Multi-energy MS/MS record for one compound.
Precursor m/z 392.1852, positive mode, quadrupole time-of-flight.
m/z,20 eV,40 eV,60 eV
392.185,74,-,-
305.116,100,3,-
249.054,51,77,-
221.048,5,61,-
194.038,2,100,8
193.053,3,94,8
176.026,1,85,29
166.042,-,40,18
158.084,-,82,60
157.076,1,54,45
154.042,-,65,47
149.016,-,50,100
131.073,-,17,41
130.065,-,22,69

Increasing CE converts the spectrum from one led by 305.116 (C15H18ClN4O+) to one led by 149.016 (C9H6Cl+).
adduct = [M+H]+
fragments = 305.116 C15H18ClN4O+; 249.054 C11H10ClN4O+; 221.048 C11H10ClN2O+; 194.038 C10H9ClNO+; 193.053 C10H10ClN2+; 176.026 C10H7ClN+; 166.042 C9H9ClN+; 158.084 C10H10N2+
formula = C19H26ClN5O2
smiles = n1nc(C(=O)NCC(c2ccccc2Cl)N2CCOCC2)cn1C(C)(C)C
